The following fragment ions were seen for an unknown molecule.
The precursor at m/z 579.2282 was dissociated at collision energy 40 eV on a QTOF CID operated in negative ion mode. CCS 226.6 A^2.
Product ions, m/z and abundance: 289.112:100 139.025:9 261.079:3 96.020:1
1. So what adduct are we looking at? [2M-H]-
2. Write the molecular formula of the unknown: C14H15FN4O2
3. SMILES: O=C(NCc1n[nH]c(=O)[nH]1)C1(c2cccc(F)c2)CCC1
